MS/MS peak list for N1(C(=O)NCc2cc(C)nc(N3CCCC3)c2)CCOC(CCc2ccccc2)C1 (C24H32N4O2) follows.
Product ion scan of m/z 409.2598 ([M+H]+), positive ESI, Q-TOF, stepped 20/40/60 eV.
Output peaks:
# mass|Abund|Annotation
218.1302|1.000|C12H16N3O+
409.2614|0.707|C24H33N4O2+
216.1140|0.129|C12H14N3O+
176.0828|0.127|C9H10N3O+
CCS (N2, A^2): 202.4
